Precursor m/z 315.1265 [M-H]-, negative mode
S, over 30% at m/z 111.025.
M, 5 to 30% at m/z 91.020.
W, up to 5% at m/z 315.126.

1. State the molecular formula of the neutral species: C16H17FN4O2
2. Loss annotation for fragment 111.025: C10H12N4O
3. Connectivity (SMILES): O=C(NC1CCN(c2cccnn2)CC1)c1c(O)cccc1F
4. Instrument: Bruker timsTOF Pro 2
5. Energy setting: 40 eV
6. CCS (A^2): 176.9
